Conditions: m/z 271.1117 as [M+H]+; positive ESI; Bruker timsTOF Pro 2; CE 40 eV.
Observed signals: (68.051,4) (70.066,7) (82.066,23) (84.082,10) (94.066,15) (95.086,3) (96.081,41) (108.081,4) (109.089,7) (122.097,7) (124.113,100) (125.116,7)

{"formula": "C12H18N2O3S", "smiles": "C=CCN1CCC(NS(=O)(=O)c2ccco2)CC1"}
